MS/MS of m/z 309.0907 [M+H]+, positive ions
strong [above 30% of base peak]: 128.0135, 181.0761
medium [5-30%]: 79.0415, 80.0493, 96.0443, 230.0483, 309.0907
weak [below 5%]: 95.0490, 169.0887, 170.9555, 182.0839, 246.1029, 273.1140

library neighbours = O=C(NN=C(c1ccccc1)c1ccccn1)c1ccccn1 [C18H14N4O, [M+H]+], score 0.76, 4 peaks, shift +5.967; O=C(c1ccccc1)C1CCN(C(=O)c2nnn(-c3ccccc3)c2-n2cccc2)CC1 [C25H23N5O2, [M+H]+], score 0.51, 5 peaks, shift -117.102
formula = C17H13ClN4
rdbe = 13
groups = benzene ring, pyridine, aryl chloride
smiles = Clc1ccc(NN=C(c2ccccc2)c2ccccn2)nc1
name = JIB 04
instrument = Orbitrap ID-X
collision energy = NCE 30
